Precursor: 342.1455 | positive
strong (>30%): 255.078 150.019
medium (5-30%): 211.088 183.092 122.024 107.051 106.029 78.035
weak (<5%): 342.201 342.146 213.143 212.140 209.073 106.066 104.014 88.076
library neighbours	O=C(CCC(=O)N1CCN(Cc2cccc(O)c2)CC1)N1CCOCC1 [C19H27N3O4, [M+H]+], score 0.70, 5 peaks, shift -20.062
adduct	[M+H]+
formula	C18H19N3O4
fragments	255.078 C14H11N2O3+, 183.092 C12H11N2+, 150.019 C7H4NO3+
rdbe	11
smiles	O=C(Nc1ccc(CN2CCOCC2)cc1)c1ccc(C(=O)O)nc1
name	5-({4-[(morpholin-4-yl)methyl]phenyl}carbamoyl)pyridine-2-carboxylic acid
instrument	Bruker timsTOF Pro 2
collision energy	stepped 20/40/60 eV
ccs	179.5
